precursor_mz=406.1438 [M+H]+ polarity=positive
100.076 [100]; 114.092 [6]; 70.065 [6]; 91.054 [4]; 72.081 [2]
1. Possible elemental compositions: C19H29ClFNOS2 (+0.5 ppm), C19H23N3O5S (+1.7 ppm), C22H25F2NS2 (-7.7 ppm), C13H28FN3O6S2 (-9.5 ppm); 141 CHNOPSFCl formulas within 10 ppm
2. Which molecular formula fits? C19H23N3O5S
3. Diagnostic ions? 100.076 = methylene-morpholinium
4. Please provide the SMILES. Cc1ccc(S(=O)(=O)N(CCN2CCOCC2)c2ccccc2)cc1[N+](=O)[O-]
5. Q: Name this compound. 4-methyl-N-[2-(morpholin-4-yl)ethyl]-3-nitro-N-phenylbenzene-1-sulfonamide
6. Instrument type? Bruker timsTOF Pro 2
7. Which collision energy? 60 eV
8. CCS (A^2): 191.8
